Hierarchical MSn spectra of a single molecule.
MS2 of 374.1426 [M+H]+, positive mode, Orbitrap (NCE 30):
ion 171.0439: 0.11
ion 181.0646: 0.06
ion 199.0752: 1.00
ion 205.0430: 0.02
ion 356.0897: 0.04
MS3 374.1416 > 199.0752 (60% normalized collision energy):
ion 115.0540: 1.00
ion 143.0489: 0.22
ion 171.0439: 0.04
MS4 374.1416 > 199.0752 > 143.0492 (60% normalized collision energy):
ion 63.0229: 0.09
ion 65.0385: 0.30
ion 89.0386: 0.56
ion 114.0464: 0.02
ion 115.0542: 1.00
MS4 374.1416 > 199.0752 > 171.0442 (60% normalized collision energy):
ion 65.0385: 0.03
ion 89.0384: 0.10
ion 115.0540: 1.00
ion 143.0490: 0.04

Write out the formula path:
C20H24NO4S+ -(C7H13NO2S)-> C13H11O2+ -(C3H4O)-> C10H7O+
C20H24NO4S+ -(C7H13NO2S)-> C13H11O2+ -(C2H4)-> C11H7O2+
FORMULA	C20H23NO4S
SMILES	CCOc1ccc2ccccc2c1C(=O)N1CCC(SCC(=O)OC)C1
